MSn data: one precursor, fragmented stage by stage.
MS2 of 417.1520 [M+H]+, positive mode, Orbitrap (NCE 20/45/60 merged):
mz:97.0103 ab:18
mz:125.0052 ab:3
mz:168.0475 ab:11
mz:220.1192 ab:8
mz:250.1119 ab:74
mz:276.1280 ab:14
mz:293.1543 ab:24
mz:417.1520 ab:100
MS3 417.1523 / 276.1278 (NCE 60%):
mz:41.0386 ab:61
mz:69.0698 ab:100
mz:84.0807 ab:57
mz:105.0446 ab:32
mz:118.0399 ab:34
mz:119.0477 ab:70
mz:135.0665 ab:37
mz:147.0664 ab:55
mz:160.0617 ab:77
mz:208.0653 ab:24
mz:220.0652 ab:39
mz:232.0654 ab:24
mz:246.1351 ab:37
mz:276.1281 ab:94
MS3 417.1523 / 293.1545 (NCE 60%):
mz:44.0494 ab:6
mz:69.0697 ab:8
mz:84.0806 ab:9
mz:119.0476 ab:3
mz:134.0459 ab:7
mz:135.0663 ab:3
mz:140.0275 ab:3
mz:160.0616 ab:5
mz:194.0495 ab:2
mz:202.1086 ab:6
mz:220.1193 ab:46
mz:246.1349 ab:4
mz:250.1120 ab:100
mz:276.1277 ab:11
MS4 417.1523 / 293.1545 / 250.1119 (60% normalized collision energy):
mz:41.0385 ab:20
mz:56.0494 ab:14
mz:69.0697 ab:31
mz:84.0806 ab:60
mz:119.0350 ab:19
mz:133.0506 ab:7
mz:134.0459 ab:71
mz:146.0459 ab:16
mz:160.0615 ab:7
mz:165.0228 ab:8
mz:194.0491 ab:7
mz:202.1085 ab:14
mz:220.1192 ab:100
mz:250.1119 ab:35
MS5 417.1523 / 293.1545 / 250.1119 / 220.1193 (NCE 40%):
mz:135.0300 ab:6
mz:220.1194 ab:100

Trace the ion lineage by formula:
C19H25N6OS2+, minus C6H7NOS gives C13H18N5S+
C19H25N6OS2+, minus C6H4OS gives C13H21N6S+, minus C2H5N gives C11H16N5S+
FORMULA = C19H24N6OS2
SMILES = CSc1nc(N2CCCCC2)c2cnn(CCNC(=O)Cc3cccs3)c2n1
